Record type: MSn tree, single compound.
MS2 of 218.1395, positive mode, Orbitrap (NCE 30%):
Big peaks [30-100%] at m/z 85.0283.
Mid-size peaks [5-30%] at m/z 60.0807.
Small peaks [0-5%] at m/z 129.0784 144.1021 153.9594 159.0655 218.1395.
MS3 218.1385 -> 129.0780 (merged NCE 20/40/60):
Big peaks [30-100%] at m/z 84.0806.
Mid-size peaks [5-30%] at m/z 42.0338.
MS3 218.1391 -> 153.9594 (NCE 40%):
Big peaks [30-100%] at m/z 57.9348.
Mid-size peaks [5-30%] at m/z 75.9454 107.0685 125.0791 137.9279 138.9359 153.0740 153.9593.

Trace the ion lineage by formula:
C10H20NO4+ -(C4H9O2)-> C6H11NO2+
{"adduct": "[M]+", "formula": "C10H20NO4+", "class": "Lipids and lipid-like molecules > Fatty Acyls > Fatty acid esters", "smiles": "CCC(=O)OC(CC(=O)O)C[N+](C)(C)C", "name": "Propionyl-L-Carnitine", "main_family": "Hominidae"}
